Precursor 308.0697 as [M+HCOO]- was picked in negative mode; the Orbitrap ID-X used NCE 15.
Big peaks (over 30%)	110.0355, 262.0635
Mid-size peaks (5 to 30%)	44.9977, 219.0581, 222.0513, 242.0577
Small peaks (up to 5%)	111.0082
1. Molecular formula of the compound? C9H11F2N3O4
2. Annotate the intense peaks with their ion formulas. 262.0635 C9H10F2N3O4-, 242.0577 C9H9FN3O4-, 222.0513 C9H8N3O4-, 219.0581 C8H9F2N2O3-, 110.0355 C4H4N3O-
3. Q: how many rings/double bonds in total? 5
4. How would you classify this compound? Pyrimidine 2-deoxyribonucleosides
5. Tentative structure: Nc1ccn(C2OC(CO)C(O)C2(F)F)c(=O)n1
6. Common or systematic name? gemcitabine
7. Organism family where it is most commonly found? Trichocomaceae
